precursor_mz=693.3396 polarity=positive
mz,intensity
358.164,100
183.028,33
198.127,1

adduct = [2M+Na]+
neutral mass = 335.1746
formula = C19H21N5O
smiles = O=C(Nc1nnc2ccccn12)N1CCCC1CCc1ccccc1
instrument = Bruker timsTOF Pro 2
collision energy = 20/40/60 eV combined
ccs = 251.8
